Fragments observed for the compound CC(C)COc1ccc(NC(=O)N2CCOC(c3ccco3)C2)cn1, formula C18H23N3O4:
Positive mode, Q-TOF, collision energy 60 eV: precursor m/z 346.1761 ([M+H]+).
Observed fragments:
high, > 30 %: 119.0245, 137.0349 | mid, 5–30 %: 91.0296 | low, ≤ 5 %: 76.0189, 109.0528
